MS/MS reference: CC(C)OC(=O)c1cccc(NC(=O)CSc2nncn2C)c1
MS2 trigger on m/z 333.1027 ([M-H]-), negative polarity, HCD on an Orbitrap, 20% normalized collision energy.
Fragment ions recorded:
{114.0125; 820 / 250.0540; 51 / 259.1195; 340 / 333.1024; 1000}
